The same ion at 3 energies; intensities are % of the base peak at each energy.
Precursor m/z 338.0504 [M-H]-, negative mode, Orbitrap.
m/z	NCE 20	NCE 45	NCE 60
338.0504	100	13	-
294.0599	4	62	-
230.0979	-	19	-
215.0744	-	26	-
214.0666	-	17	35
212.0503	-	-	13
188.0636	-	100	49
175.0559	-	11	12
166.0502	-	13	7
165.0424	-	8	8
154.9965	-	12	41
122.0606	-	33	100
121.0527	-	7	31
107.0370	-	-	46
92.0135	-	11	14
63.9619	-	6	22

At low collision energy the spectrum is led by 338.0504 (C15H13FNO5S-); at high energy, 122.0606 (C7H8NO-) takes over.
Neutral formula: C15H14FNO5S. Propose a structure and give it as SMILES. COc1cc(NS(=O)(=O)c2cc(F)ccc2C)ccc1C(=O)O.
